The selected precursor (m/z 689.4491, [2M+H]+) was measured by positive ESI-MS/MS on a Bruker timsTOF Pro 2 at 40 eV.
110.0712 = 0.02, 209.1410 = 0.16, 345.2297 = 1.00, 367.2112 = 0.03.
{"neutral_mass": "344.2212", "formula": "C19H28N4O2", "precursor_ion": "C38H57N8O4+", "fragments": "345.2297 C19H29N4O2+; 209.1410 C10H17N4O+", "smiles": "COC1CC(c2nnc3n2CCC3)N(C(=O)C=C2CCC(C)CC2)C1"}
